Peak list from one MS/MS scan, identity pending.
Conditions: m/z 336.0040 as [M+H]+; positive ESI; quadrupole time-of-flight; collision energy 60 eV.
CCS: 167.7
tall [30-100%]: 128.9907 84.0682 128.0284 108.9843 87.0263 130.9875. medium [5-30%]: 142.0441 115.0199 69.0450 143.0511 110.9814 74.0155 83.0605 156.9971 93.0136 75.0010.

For [M+H]+ the neutral molecule weighs 336.0040 - 1.0073 = 334.9967.
Formula: C11H11ClFN3O2S2, +0.6 ppm, RDBE 7 (one of 95 candidates at 10 ppm).
Observed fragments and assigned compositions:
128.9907 C6H3ClF+, loss of C5H9N3O2S2
108.9843 C6H2Cl+, loss of C5H10FN3O2S2
93.0136 C6H2F+, loss of C5H10ClN3O2S2
Which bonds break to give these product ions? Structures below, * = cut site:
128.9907 *c1cc(F)ccc1Cl
108.9843 *c1ccc(Cl)c(*)c1
93.0136 *c1ccc(F)cc1*
Note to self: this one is CC(C)c1nnc(NS(=O)(=O)c2cc(F)ccc2Cl)s1, C11H11ClFN3O2S2.
